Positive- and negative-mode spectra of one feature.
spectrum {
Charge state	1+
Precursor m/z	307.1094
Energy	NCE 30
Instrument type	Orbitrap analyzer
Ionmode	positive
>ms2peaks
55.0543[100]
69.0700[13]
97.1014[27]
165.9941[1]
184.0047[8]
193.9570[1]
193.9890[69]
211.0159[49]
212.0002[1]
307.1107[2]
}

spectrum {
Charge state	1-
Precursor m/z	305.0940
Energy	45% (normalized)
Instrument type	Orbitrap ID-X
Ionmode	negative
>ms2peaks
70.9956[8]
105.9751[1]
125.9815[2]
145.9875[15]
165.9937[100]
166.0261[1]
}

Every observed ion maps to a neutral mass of 306.1021 from 307.1094 as [M+H]+; 306.1013 from 305.0940 as [M-H]-.
{"formula": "C13H17F3N2OS", "fragments": "from the [M+H]+ precursor, 211.0159 C6H6F3N2OS+; 193.9890 C6H3F3NOS+; 97.1014 C7H13+; 69.0700 C5H9+; 55.0543 C4H7+", "smiles": "CCC1(CNC(=O)Cc2nc(C(F)(F)F)cs2)CCC1"}
